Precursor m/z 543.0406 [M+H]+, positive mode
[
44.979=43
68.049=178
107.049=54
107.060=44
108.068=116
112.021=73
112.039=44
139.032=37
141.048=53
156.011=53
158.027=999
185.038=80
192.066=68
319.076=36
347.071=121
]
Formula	C18H18N6O8S3
Smiles	O=C(O)C1=C(CSc2nnnn2CS(=O)(=O)O)CSC2C(NC(=O)C(O)c3ccccc3)C(=O)N12
Name	Cefonicid
Instrument	Orbitrap ID-X
Collision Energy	NCE 15/20/60 merged
